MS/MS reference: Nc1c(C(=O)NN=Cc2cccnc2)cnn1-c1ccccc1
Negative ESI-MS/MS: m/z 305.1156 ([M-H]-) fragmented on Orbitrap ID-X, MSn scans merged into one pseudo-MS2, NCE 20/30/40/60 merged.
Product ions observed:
S > 30 % at m/z 65.014 [C3HN2-],158.072 [C9H8N3-],184.051 [C10H6N3O-].
M 5–30 % at m/z 201.078 [C10H9N4O-],305.117 [C16H13N6O-],41.998 [CNO-],120.056 [C6H6N3-],92.050,65.998.
W ≤ 5 % at m/z 156.056 [C9H6N3-],185.059,141.046 [C9H5N2-],64.007 [C3N2-],66.022 [C3H2N2-],183.067 [C10H7N4-],117.045.
